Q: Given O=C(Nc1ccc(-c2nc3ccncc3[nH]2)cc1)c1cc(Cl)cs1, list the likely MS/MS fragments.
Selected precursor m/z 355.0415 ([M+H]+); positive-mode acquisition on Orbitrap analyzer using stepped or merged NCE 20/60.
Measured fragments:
above 30% of base peak at m/z 183.0792,184.0871,210.0902,212.0820,237.0773 [C13H9N4O+],355.0412 [C17H12ClN4OS+].
5-30% at m/z 144.9510 [C5H2ClOS+],209.0824 [C12H9N4+].
